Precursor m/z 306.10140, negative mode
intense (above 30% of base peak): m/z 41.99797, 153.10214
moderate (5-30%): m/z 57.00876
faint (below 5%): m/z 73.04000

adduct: [M-H]-
candidate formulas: C15H18ClN3O2 (-0.3 ppm), C10H15F2N5O4 (-1.7 ppm), C10H21ClF3N3S (-3.3 ppm); 19 CHNOPSFCl formulas within 5 ppm
formula: C15H18ClN3O2
fragments: 57.00876 CHN2O-, 41.99797 CNO-
diagnostic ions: 41.99797 = cyanate
smiles: O=C(NNC(=O)C1C2CCCCC21)Nc1ccc(Cl)cc1
instrument: Orbitrap ID-X
collision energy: NCE 60
